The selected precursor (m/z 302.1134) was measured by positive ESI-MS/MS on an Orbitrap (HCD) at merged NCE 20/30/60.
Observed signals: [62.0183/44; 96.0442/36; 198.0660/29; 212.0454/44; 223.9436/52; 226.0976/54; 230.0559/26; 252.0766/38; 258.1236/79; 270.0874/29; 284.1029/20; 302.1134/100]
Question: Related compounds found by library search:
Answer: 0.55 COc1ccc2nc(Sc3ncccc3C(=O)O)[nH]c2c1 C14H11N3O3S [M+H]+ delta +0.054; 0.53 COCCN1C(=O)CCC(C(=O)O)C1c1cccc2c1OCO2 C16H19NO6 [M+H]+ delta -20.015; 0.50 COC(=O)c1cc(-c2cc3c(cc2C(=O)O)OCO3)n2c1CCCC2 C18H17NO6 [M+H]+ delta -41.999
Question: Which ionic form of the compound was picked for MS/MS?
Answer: [M+H]+
Question: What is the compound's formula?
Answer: C15H15N3O4
Question: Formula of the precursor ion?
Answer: C15H16N3O4+
Question: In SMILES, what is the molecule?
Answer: COCCCn1c(C(=O)O)cc2c(=O)n3ccccc3nc21
